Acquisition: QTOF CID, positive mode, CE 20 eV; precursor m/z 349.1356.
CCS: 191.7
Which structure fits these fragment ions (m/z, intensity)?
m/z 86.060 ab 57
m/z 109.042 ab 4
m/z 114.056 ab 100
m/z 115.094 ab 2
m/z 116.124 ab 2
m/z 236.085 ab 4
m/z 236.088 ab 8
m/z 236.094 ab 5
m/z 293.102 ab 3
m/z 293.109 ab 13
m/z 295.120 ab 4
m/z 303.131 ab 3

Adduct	[M+H]+
Precursor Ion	C18H19F2N2O3+
Fragments	295.120 C18H17NO3+, 293.109 C15H15F2N2O2+, 236.088 C13H12F2NO+, 114.056 C5H8NO2+, 86.060 C4H8NO+
Formula	C18H18F2N2O3
Smiles	CCC(=O)NCC(=O)Nc1ccc(OCc2cccc(F)c2)c(F)c1
